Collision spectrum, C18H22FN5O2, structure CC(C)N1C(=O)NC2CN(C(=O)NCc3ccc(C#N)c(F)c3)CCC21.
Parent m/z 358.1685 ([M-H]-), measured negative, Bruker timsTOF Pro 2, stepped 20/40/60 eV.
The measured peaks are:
358.1704 = 100 = C18H21FN5O2-,
175.0312 = 96 = C9H4FN2O-,
182.1300 = 61 = C9H16N3O-,
120.0260 = 35 = C7H3FN-,
180.1153 = 6,
84.0829 = 5 = C5H10N-,
100.0197 = 5 = C7H2N-,
101.0724 = 4 = C4H9N2O-
Ion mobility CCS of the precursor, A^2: 187.3
